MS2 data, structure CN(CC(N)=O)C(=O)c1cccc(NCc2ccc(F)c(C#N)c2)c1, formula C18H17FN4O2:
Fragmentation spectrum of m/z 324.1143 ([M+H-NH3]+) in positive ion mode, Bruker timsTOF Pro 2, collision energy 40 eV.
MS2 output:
Mz <- c(104.0502, 134.0411, 198.0712, 208.0572, 210.0593, 225.0832, 253.0783)
RelativeIntensity <- c(2, 100, 3, 6, 6, 23, 17)
label <- c(NA, "C8H5FN+", "C13H9FN+", "C14H7FN+", NA, "C14H10FN2+", "C15H10FN2O+")
